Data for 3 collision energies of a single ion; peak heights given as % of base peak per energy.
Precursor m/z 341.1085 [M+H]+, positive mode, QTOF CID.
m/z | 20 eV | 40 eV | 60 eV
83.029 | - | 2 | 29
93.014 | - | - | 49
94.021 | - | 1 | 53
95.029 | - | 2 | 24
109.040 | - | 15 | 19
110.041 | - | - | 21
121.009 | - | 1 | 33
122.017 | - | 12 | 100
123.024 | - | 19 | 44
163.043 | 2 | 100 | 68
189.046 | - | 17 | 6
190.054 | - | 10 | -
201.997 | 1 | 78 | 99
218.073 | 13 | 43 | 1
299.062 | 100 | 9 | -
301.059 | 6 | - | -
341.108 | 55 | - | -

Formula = C14H17FN4O3S
Smiles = CC(C)NS(=O)(=O)c1ccc(F)c(C(=O)Nc2cnn(C)c2)c1
